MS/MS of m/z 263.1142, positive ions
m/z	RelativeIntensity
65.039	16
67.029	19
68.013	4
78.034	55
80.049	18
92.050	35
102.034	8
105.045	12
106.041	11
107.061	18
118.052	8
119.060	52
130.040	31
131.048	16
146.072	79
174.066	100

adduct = [M+H]+
candidate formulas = C12H14N4O3 (+1.3 ppm), C7H15ClN8O (+4.5 ppm), C7H14F4N4O2 (+6.2 ppm), C6H16F2N4O5 (-7.4 ppm); 16 CHNOPSFCl formulas within 10 ppm
formula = C12H14N4O3
smiles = COC(=O)CNC(=O)c1cnn2c(C)cc(C)nc12
name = methyl 2-({5,7-dimethylpyrazolo[1,5-a]pyrimidin-3-yl}formamido)acetate
instrument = Bruker timsTOF Pro 2
collision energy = 60 eV
ccs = 156.2
